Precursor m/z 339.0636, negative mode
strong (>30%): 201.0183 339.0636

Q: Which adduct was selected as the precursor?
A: [M+Cl]-
Q: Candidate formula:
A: C16H16O6
Q: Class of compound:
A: Phenylpropanoids and polyketides / Coumarins and derivatives
Q: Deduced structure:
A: CC(C)(O)C(O)COc1c2ccoc2cc2oc(=O)ccc12
Q: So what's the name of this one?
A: Oxypeucedanin
Q: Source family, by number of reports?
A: Apiaceae
Q: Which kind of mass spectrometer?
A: Orbitrap ID-X
Q: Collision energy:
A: NCE 15/20/60 merged
